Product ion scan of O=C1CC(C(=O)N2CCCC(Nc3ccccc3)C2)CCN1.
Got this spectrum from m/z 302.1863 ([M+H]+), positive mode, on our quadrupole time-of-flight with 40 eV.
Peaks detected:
<mz_values>84.081 98.060 109.077 126.055 149.108 150.115 155.082 163.087 163.123 181.098 209.129 302.185</mz_values>
<intensity_values>40 8 14 21 13 12 22 7 9 21 100 8</intensity_values>
<annotation>"C5H10N+" "C5H8NO+" "C6H9N2+" "C6H8NO2+" "C9H13N2+" "C9H14N2+" "C7H11N2O2+" "C9H11N2O+" "C10H15N2+" "C9H13N2O2+" "C11H17N2O2+" "C17H24N3O2+"</annotation>
Collision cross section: 167.1
